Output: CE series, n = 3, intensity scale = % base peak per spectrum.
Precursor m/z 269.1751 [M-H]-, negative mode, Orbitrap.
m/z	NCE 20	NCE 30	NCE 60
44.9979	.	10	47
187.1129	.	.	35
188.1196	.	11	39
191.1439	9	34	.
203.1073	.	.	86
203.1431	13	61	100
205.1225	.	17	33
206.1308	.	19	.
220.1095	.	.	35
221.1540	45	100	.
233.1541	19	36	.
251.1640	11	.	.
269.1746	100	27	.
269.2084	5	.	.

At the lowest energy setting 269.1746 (C15H25O4-) is the base peak; at the highest, 203.1431 (C14H19O-) is.
Q: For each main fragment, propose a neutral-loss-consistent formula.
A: 251.1640 C15H23O3-, 233.1541 C15H21O2-, 221.1540 C14H21O2-, 220.1095 C13H16O3-, 206.1308 C13H18O2-, 205.1225 C13H17O2-, 203.1431 C14H19O-, 203.1073 C13H15O2-
Q: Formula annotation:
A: C15H26O4
Q: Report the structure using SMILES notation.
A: CC1(C)CCCC2(C)C1C(O)C=C(CO)C2(O)CO
Q: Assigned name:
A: 12-Hydroxy-6-epi-albrassitriol
Q: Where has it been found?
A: Aspergillus ustus
